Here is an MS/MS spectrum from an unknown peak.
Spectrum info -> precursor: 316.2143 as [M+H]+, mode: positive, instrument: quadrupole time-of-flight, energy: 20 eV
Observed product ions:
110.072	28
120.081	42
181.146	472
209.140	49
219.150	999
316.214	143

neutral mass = 315.2059
fragments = 219.150 C13H19N2O+, 209.140 C10H17N4O+, 181.146 C9H17N4+, 120.081 C8H10N+
formula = C17H25N5O
groups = amide; tertiary amine; benzene ring
smiles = CCCN(CC(=O)Nc1ccccc1C)Cc1nnc(C)n1C
